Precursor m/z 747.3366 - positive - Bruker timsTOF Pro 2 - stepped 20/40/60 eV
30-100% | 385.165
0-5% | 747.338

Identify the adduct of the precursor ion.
[2M+Na]+
Exact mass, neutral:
362.1743
MolecularFormula:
C21H22N4O2
Give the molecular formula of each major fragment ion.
385.165 C21H22N4NaO2+
